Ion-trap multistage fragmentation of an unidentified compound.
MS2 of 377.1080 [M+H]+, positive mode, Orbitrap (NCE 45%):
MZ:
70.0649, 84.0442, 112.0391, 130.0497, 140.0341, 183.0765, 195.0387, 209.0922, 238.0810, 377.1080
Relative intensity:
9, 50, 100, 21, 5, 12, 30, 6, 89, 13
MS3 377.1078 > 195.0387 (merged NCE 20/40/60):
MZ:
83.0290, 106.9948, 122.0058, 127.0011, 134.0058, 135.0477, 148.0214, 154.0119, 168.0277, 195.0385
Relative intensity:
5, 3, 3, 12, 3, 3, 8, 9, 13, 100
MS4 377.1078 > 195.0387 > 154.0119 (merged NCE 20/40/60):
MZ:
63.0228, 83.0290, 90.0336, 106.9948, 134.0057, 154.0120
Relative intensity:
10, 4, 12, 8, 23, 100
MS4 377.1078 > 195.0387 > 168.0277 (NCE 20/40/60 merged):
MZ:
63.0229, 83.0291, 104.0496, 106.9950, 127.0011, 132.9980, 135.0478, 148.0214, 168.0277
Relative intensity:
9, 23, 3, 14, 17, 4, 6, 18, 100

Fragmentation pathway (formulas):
C17H18FN4O3S+ -(C8H10N2O3)-> C9H8FN2S+ -(C2H3N)-> C7H5FNS+
C17H18FN4O3S+ -(C8H10N2O3)-> C9H8FN2S+ -(CHN)-> C8H7FNS+
1. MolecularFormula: C17H17FN4O3S
2. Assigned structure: N1(C(=O)CN2C(=O)CCC2=O)CCN(c2nc3c(F)cccc3s2)CC1
